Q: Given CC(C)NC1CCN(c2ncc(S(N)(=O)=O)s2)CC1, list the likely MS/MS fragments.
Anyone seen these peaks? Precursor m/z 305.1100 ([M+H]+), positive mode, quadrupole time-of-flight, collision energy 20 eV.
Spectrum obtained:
mz,intensity,formula
246.0373,100,C8H12N3O2S2+
305.1109,76,C11H21N4O2S2+
191.9903,18,C4H6N3O2S2+
234.0373,5,C7H12N3O2S2+
263.0637,2,C8H15N4O2S2+
